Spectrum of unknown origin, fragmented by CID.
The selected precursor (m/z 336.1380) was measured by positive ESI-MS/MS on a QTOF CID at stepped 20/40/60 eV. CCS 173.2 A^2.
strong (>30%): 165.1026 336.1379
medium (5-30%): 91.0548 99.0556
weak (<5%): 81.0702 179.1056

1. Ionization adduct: [M+H]+
2. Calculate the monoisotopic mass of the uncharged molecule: 335.1304
3. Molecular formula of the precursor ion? C16H22N3O3S+
4. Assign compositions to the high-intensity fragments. 165.1026 C9H13N2O+, 99.0556 C4H7N2O+, 91.0548 C7H7+
5. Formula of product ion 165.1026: C9H13N2O+
6. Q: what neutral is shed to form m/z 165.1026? C7H9NO2S
7. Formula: C16H21N3O3S
8. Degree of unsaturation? 8
9. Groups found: sulfonamide, benzene ring
10. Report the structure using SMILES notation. Cc1nnc(CC2CCC(NS(=O)(=O)c3ccccc3C)C2)o1
